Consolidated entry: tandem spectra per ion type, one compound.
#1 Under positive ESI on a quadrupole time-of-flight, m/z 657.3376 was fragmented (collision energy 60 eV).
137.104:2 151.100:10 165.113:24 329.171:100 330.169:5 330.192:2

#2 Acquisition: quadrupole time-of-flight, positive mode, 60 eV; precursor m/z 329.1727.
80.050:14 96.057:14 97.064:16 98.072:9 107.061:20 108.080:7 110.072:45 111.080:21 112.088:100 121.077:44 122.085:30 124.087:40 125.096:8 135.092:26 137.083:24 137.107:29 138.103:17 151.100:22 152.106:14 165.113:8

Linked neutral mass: 328.1652 from 657.3376 as [2M+H]+, 328.1654 from 329.1727 as [M+H]+
formula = C16H20N6O2
fragments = from the [M+H]+ precursor, 124.087 C6H10N3+; 122.085 C7H10N2+; 121.077 C7H9N2+; 112.088 C5H10N3+; 110.072 C5H8N3+
smiles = CCc1nnc2n1CCN(CC(=O)Nc1oc(C)c(C)c1C#N)C2
